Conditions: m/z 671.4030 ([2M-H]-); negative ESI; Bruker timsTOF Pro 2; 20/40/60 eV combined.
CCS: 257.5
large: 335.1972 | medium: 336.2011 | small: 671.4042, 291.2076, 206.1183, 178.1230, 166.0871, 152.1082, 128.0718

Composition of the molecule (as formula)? C18H28N2O4
Please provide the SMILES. O=C(O)C1CCCCN1C(=O)C1CC(=O)N(C2CCCCCC2)C1
